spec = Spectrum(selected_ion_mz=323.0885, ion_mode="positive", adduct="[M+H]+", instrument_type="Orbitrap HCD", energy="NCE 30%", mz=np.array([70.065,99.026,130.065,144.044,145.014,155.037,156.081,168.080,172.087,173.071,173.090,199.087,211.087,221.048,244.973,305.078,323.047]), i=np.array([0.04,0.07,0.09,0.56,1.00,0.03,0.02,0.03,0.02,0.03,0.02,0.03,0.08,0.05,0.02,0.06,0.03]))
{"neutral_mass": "322.0810", "precursor_ion": "C15H19N2O2S2+", "fragments": "305.078 C15H17N2OS2+; 211.087 C13H11N2O+; 155.037 C10H5NO+; 145.014 C6H9S2+; 144.044 C9H6NO+; 99.026 C5H7S+; 70.065 C4H8N+", "neutral_losses": "H2O (water) to 305.078", "formula": "C15H18N2O2S2", "smiles": "c1(C(=O)NCC2(O)CSCCSC2)cc2ccccc2[nH]1", "name": "N-[(6-hydroxy-1,4-dithiepan-6-yl)methyl]-1H-indole-2-carboxamide"}
